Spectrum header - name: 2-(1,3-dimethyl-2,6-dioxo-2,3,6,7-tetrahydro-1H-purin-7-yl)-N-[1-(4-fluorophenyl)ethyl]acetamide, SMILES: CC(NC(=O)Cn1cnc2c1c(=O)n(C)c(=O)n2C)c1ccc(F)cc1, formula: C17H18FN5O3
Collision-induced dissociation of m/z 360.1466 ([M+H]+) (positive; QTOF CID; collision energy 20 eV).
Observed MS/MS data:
[360.1470[1.00][C17H19FN5O3+] 238.0943[0.36][C9H12N5O3+] 221.0682[0.06][C9H9N4O3+] 193.0727[0.03] 181.0730[0.07] 123.0614[0.68][C8H8F+] 103.0550[0.03]]
CCS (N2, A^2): 184.4
